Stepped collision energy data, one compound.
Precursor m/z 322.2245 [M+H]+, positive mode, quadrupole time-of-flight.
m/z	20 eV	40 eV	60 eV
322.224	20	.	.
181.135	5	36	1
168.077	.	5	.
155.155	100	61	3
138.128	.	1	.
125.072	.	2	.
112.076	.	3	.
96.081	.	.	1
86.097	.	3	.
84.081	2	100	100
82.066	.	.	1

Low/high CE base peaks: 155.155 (C9H19N2+) / 84.081 (C5H10N+).
{"fragments": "181.135 C10H17N2O+, 155.155 C9H19N2+, 84.081 C5H10N+", "formula": "C16H27N5O2", "smiles": "Cc1noc(CCCNC(=O)N2CCC(CN3CCCC3)C2)n1"}
